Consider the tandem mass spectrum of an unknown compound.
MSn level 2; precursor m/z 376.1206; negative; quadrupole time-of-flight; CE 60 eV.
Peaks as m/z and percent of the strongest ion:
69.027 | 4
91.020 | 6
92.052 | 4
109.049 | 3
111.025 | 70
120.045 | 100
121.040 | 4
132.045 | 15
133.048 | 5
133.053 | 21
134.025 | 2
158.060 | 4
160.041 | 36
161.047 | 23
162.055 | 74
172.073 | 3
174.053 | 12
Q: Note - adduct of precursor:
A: [M+HCOO]-
Q: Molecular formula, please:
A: C18H18FNO4
Q: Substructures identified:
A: lactam; alcohol; benzene ring; aryl fluoride
Q: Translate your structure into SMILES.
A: O=C1CCc2ccc(OCC(O)COc3ccc(F)cc3)cc2N1
